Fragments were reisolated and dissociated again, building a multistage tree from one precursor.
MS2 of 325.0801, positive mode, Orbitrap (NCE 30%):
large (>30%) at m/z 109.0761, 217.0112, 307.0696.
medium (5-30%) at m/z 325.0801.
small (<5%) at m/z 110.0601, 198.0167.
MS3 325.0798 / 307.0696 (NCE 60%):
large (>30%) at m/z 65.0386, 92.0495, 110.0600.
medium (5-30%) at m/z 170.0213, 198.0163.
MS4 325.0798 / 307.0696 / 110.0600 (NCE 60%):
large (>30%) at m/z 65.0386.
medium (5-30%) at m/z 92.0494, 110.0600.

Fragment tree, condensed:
C15H12F3N2O3+, minus H2O gives C15H10F3N2O2+
Adduct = [M+H]+
Formula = C15H11F3N2O3
Name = 2-((6-Methylpyridin-2-yl)carbamoyl)-5-(trifluoromethyl)benzoic acid
Smiles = Cc1cccc(NC(=O)c2ccc(C(F)(F)F)cc2C(=O)O)n1
